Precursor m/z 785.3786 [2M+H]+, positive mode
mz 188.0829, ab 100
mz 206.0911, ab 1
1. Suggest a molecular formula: C22H24N4O3
2. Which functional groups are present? carboxylic acid; amide; benzene ring; piperidine; pyrazole; pyrimidine
3. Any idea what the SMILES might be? Cc1cc(C)n2nc(C)c(C(=O)N3CCC(C(=O)O)(c4ccccc4)CC3)c2n1
4. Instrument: Bruker timsTOF Pro 2
5. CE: 60 eV
6. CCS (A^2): 272.2
